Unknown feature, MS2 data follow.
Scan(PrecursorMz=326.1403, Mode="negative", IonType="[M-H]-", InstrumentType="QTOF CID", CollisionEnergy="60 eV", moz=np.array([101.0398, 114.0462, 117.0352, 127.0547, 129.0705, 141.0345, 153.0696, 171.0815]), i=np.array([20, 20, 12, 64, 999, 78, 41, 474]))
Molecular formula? C19H21NO4. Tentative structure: Cc1oc(-c2ccccc2)c(C(=O)NC2CCC(C(=O)O)C2)c1C.
